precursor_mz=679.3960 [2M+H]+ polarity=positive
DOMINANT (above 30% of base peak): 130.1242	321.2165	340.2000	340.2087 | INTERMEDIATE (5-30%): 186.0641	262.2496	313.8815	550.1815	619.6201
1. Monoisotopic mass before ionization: 339.1947
2. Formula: C20H25N3O2
3. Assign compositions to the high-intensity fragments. 340.2000 C20H26N3O2+, 130.1242 C7H16NO+
4. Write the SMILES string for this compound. COCC1CCCN(C(=O)c2ccccc2NCc2cccnc2)C1
5. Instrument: Bruker timsTOF Pro 2
6. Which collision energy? 40 eV
7. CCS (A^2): 242.1
